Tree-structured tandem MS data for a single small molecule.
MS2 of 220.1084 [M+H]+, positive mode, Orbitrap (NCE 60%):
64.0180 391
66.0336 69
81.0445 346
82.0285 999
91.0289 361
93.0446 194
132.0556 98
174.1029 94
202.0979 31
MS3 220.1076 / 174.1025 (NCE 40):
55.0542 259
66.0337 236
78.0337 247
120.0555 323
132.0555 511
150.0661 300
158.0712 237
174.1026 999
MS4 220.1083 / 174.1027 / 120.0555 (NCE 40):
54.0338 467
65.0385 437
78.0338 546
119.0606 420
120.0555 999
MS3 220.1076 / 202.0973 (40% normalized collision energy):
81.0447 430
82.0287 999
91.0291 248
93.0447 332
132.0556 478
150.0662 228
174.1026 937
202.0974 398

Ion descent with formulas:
C11H14N3O2+, minus CH2O2 gives C10H12N3+, minus C4H6 gives C6H6N3+
C11H14N3O2+, minus H2O gives C11H12N3O+
{"formula": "C11H13N3O2", "smiles": "O=C(O)c1cccn2c(CC(C)C)nnc12"}
